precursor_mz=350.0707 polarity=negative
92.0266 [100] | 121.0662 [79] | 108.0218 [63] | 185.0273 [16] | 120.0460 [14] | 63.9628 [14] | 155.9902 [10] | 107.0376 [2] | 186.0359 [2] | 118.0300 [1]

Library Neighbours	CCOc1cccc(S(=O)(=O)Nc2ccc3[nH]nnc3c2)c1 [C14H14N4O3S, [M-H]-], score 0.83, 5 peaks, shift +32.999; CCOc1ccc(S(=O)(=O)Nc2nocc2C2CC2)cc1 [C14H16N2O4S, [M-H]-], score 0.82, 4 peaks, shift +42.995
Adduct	[M-H]-
Formula	C16H17NO6S
Fragments	185.0273 C8H9O3S-; 121.0662 C8H9O-; 120.0460 C7H6NO-; 92.0266 C6H4O-; 63.9628 O2S-
Smiles	CCOc1ccc(S(=O)(=O)Nc2ccc(OCC(=O)O)cc2)cc1
Name	2-[4-(4-ethoxybenzenesulfonamido)phenoxy]acetic acid
Instrument	Bruker timsTOF Pro 2
Collision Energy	60 eV
Ccs	171.1
